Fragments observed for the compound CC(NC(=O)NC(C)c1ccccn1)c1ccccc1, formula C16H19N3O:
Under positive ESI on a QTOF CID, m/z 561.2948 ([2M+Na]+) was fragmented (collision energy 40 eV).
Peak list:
292.1415 (100); 145.0740 (33); 171.0526 (5); 170.0593 (3)
CCS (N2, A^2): 239.6
